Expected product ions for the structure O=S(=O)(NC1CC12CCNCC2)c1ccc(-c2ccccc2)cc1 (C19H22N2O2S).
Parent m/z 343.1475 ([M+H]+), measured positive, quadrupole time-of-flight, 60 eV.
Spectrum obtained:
strong (>30%): 152.062 153.070
medium (5-30%): 80.050 82.065 94.065 95.073 108.081 127.055 151.055
weak (<5%): 77.039 79.054 81.058 81.070 84.081 96.081 97.077 98.097 110.097 141.071 169.065
Collision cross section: 187.7
